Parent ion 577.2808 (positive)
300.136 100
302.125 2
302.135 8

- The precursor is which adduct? [2M+Na]+
- Formula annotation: C11H23N3O3S
- Equivalents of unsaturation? 2
- Instrument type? Bruker timsTOF Pro 2
- Which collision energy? 40 eV
- Collision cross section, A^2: 224.5
